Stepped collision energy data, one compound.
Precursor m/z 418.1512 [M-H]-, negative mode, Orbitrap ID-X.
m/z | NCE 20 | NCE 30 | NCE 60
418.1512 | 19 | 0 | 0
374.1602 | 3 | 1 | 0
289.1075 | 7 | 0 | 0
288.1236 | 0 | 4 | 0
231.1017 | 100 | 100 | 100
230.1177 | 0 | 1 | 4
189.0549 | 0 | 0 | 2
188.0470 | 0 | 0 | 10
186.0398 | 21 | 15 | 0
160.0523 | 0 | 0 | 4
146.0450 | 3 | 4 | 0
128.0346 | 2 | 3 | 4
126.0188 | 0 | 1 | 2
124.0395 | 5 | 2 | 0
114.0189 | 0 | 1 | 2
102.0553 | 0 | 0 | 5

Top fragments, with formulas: 231.1017 C14H15O3-, 188.0470 C11H8O3-, 186.0398 C7H8NO5-. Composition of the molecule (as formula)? C21H25NO8. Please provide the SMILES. c12ccc(OCC(=O)NC(CCC(=O)O)C(=O)O)c(C)c1oc(=O)cc2CCCC. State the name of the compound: EiM07-16978.
